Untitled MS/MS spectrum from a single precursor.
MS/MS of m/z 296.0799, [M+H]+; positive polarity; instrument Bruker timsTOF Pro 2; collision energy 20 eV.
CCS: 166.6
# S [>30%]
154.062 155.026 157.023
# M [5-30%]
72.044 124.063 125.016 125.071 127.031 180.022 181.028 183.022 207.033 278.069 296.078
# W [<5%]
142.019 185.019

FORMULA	C13H14ClN3O3
SMILES	CCc1nonc1NC(=O)COc1ccc(Cl)cc1C
